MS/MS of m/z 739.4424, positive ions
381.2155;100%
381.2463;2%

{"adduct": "[2M+Na]+", "formula": "C21H30N2O3", "precursor_ion": "C42H60N4NaO6+", "instrument": "Bruker timsTOF Pro 2", "collision_energy": "40 eV", "ccs": "282.4"}
